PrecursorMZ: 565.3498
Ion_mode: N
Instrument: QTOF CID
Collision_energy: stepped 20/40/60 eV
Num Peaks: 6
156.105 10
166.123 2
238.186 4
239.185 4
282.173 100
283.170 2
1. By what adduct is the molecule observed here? [2M-H]-
2. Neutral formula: C15H25NO4
3. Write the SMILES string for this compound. CC(OCC1CC1)C(=O)N1CCCCC1CCC(=O)O
